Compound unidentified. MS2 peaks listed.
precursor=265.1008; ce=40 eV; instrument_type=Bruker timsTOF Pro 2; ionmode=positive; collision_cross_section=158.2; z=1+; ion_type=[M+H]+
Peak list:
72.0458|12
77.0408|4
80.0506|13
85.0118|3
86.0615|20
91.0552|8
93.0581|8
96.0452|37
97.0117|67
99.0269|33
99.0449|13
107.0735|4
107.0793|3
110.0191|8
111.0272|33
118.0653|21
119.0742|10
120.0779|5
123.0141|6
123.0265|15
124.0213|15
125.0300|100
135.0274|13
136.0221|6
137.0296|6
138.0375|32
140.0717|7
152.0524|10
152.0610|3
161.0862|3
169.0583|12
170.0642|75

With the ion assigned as [M+H]+, the free molecule has mass 265.1008 - 1.0073 = 264.0935.
Within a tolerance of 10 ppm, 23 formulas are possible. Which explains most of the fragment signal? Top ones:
C13H16N2O2S +1.0 ppm, 97%
C10H17FN2O3S -3.3 ppm, 95%
C8H17ClN6S +4.3 ppm, 83%
C10H14F2N2O4 +5.2 ppm, 68%
C5H12F4N6O2 -8.6 ppm, 70%
Fragment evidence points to C13H16N2O2S; deviation +1.0 ppm, 7 rings plus double bonds.
Can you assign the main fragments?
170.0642 C8H12NOS+, loss of C5H5NO
125.0300 C6H7NS+, loss of C7H10NO2
111.0272 C6H7S+, loss of C7H10N2O2
97.0117 C5H5S+, loss of C8H12N2O2
96.0452 C5H6NO+, loss of C8H11NOS
Structural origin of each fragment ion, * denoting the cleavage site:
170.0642 *N1CCOC(c2cccs2)C1
111.0272 *CC(*)c1cccs1
97.0117 *C(*)c1cccs1
96.0452 *C(=O)CCCC#N
ID: N#CCCCC(=O)N1CCOC(c2cccs2)C1  FORMULA: C13H16N2O2S
